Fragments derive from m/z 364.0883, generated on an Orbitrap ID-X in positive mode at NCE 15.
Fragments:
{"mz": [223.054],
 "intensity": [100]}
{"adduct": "[M+H]+", "candidate_formulas": "C17H18ClN3O2S (+0.5 ppm), C15H11F6N3O (+1.1 ppm), C11H13F3N7O2P (-2.8 ppm), C12H18ClF4N3OS (+4.1 ppm); 59 CHNOPSFCl formulas within 5 ppm", "formula": "C17H18ClN3O2S", "rdbe": "10", "smiles": "c1(SCC(=O)Nc2cccc(Cl)c2C)nc(=O)[nH]c2c1CCCC2"}
